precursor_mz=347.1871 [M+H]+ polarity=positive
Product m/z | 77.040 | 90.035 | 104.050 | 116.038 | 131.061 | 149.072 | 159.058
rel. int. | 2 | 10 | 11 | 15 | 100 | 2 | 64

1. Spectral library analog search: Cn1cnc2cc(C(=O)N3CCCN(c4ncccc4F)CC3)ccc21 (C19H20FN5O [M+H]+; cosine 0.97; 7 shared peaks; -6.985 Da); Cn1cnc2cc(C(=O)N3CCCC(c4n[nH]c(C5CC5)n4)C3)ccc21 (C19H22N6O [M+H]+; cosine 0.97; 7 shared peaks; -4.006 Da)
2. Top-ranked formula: C21H22N4O
3. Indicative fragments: 77.040 = phenyl
4. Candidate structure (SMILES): Cn1cnc2cc(C(=O)Nc3ccccc3N3CC4CCC3C4)ccc21
5. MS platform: Bruker timsTOF Pro 2
6. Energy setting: 60 eV
7. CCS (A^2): 186.4
